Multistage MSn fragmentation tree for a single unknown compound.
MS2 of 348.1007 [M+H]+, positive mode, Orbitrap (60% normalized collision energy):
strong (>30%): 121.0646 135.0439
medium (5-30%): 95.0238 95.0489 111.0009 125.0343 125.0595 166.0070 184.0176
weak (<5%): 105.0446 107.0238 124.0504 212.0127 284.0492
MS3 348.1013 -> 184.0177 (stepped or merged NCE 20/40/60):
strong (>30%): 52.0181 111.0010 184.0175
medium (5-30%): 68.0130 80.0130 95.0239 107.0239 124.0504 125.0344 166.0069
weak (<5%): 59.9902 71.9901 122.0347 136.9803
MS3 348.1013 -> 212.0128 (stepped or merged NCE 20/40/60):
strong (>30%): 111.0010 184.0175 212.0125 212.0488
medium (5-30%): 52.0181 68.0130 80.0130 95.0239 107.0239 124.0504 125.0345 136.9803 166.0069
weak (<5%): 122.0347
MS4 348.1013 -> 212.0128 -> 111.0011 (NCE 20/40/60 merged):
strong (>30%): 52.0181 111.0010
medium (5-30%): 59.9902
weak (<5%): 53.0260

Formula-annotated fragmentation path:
C16H18N3O4S+ -(C10H12O2)-> C6H6N3O2S+
What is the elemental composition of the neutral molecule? C16H17N3O4S. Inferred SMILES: CCOC(=O)c1cnc(SCC(=O)c2ccc(OC)cc2)nc1N.
